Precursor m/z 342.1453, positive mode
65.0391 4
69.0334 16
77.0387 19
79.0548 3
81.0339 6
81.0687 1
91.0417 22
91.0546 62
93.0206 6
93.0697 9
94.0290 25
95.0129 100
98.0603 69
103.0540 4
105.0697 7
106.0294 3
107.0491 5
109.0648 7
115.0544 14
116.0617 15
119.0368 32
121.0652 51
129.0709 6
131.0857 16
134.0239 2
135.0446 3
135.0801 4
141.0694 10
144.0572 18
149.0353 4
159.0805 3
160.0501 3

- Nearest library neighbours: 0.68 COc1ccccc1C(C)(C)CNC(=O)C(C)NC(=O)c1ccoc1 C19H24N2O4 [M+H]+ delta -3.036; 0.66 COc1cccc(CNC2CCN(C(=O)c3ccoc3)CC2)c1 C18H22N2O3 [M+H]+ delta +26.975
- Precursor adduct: [M+H]+
- Monoisotopic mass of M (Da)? 341.1376
- What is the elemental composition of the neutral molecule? C18H19N3O4
- Give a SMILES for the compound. Cc1ccccc1OCCCC(=O)NCc1noc(-c2ccco2)n1
- Which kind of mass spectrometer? Bruker timsTOF Pro 2
- CE: 60 eV
- Collision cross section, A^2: 181.1
